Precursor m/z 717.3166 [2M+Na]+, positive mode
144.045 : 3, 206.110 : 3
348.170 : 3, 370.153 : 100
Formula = C21H21N3O2
Smiles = CCN(C(=O)c1cccc(CC#N)c1)C1CCN(c2ccccc2)C1=O
Instrument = Bruker timsTOF Pro 2
Collision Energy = 60 eV
Ccs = 250.3
